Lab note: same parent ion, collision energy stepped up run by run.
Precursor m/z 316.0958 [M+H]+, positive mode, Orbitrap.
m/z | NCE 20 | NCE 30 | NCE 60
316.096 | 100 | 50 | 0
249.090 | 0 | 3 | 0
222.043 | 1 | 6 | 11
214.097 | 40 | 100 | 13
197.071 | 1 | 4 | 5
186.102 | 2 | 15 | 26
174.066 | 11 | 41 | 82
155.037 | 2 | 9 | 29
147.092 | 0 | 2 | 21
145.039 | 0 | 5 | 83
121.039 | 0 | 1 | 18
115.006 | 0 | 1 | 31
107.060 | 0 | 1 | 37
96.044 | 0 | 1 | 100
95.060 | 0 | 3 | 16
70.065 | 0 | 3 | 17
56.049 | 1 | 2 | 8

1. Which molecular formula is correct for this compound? C15H14ClN5O
2. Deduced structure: O=c1cc(N2CC(Cn3cc(Cl)cn3)C2)nc2ccccn12
